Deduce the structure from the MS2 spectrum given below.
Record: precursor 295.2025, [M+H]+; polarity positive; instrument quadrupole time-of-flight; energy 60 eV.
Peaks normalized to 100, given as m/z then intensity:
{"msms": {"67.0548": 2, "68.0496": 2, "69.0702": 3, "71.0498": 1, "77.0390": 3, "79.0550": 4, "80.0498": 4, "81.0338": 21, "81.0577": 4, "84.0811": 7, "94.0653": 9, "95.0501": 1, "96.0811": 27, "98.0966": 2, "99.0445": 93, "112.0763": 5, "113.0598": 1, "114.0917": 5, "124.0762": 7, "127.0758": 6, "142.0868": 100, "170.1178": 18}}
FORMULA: C16H26N2O3
GROUPS: ester, tertiary amine, piperidine
NAME: ethyl 1-[(5-tert-butyl-1,3-oxazol-2-yl)methyl]piperidine-4-carboxylate
SMILES: CCOC(=O)C1CCN(Cc2ncc(C(C)(C)C)o2)CC1
